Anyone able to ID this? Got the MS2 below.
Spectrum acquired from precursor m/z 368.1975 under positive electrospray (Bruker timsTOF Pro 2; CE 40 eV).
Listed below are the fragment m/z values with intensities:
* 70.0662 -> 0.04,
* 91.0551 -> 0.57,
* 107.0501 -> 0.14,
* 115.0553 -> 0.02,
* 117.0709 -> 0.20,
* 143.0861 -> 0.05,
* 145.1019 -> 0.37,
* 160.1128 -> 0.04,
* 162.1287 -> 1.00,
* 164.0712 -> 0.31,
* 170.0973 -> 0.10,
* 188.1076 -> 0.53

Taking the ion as [M+H]+, the neutral mass is 368.1975 - 1.0073 = 367.1902 Da.
Of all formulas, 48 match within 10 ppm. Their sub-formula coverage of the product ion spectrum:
C18H26FN3O4 -1.4 ppm, 99%
C21H25N3O3 +1.7 ppm, 99%
C19H30NO4P -2.8 ppm, 99%
C16H26ClN7O +4.1 ppm, 99%
Equal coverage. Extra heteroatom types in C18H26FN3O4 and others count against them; C21H25N3O3 stands (+1.7 ppm, RDBE 11).
Breaking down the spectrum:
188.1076 C12H14NO+, loss of C9H12N2O2
170.0973 C12H12N+, loss of C9H14N2O3
164.0712 C9H10NO2+, loss of C12H16N2O
162.1287 C11H16N+, loss of C10H10N2O3
145.1019 C11H13+, loss of C10H13N3O3
143.0861 C11H11+, loss of C10H15N3O3
117.0709 C9H9+, loss of C12H17N3O3
107.0501 C7H7O+, loss of C14H19N3O2
91.0551 C7H7+, loss of C14H19N3O3; benzyl/tropylium
Substructure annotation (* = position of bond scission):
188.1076 *C(=O)N1CCCC1Cc1ccccc1
164.0712 *Cc1cccc(OCC(N)=O)c1
162.1287 *N1CCCC1Cc1ccccc1
145.1019 *CCCC(*)Cc1ccccc1
With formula C21H25N3O3, the structure that explains the spectrum is C(Oc1cccc(CNC(=O)N2CCCC2Cc2ccccc2)c1)C(N)=O.
